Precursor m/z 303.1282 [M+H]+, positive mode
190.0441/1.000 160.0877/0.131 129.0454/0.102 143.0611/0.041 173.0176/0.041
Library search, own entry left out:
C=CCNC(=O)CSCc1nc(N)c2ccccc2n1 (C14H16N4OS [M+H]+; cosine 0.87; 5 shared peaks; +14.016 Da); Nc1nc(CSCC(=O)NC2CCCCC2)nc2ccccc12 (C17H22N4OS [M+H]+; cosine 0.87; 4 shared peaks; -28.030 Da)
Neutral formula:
C15H18N4OS
Fragment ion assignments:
190.0441 C9H8N3S+, 173.0176 C9H5N2S+, 160.0877 C9H10N3+, 143.0611 C9H7N2+, 129.0454 C8H5N2+
Does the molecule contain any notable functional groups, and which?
lactam, thioether, benzene ring, pyrimidine
Can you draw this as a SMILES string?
C1(=O)NCCCCC1SCc1nc(N)c2ccccc2n1
MS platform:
Bruker timsTOF Pro 2
Collision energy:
40 eV
Collision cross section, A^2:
167.1
